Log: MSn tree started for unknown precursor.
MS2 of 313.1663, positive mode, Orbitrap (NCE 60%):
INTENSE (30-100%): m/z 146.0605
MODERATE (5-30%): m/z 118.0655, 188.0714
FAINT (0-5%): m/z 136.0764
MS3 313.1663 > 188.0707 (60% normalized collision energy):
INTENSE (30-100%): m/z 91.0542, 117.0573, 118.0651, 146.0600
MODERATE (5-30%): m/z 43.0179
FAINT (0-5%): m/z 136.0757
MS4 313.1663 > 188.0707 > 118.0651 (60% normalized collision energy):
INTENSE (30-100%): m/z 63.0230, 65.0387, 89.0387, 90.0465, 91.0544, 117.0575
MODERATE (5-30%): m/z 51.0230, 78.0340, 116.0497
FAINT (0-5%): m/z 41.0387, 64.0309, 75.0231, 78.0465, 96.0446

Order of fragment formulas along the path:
C17H21N4O2+ -(C6H11N3)-> C11H10NO2+ -(C3H2O2)-> C8H8N+
Question: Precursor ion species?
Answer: [M+H]+
Question: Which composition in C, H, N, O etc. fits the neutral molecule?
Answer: C17H20N4O2
Question: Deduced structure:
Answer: CC(=O)N1CCc2cc(C(=O)Nc3c(C)c(C)nn3C)ccc21
